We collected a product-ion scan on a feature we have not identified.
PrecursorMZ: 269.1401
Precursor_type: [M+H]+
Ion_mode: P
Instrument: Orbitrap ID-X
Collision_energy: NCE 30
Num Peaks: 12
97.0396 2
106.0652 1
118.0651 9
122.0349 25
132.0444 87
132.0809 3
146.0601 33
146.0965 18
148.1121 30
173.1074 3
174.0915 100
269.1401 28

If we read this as [M+H]+, the neutral should be 269.1401 - 1.0073 = 268.1328 Da.
There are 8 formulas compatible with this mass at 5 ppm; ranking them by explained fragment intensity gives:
C15H16N4O +1.5 ppm, 100%
C12H17FN4O2 -2.7 ppm, 100%
C13H21N2O2P -4.6 ppm, 92%
C7H18ClFN8 +0.5 ppm, 20%
Equal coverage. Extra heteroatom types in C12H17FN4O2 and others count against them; C15H16N4O stands (+1.5 ppm, RDBE 10).
Product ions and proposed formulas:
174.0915 C11H12NO+, loss of C4H5N3
173.1074 C11H13N2+, loss of C4H4N2O
148.1121 C10H14N+, loss of C5H3N3O
146.0965 C10H12N+, loss of C5H5N3O
146.0601 C9H8NO+, loss of C6H9N3
132.0444 C8H6NO+, loss of C7H11N3
122.0349 C5H4N3O+, loss of C10H13N
118.0651 C8H8N+, loss of C7H9N3O
Substructure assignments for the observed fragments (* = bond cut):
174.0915 *C(=O)N1CCCCc2ccccc21
148.1121 *N1CCCCc2ccccc21
146.0965 *N1CCCCc2ccccc21
122.0349 *C(=O)Nc1cccnn1
The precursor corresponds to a C15H16N4O species with structure O=C(Nc1cccnn1)N1CCCCc2ccccc21.
